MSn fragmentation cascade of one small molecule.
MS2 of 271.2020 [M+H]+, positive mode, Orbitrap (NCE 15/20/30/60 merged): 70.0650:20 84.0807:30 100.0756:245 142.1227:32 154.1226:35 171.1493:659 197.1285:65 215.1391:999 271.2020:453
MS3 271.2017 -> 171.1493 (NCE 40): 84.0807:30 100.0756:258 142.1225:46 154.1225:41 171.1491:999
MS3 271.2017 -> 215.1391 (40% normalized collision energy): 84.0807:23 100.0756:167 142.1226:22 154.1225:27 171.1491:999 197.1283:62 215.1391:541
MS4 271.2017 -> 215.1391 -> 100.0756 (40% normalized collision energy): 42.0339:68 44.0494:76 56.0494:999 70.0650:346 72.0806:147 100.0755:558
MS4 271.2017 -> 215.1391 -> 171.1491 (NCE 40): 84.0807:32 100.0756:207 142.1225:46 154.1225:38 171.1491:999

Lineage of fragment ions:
C14H27N2O3+ -(C5H8O2)-> C9H19N2O+
C14H27N2O3+ -(C4H8)-> C10H19N2O3+ -(C5H9NO2)-> C5H10NO+
C14H27N2O3+ -(C4H8)-> C10H19N2O3+ -(CO2)-> C9H19N2O+
{"formula": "C14H26N2O3", "smiles": "CC(C)(C)OC(=O)N1CC(CCN2CCOCC2)C1"}
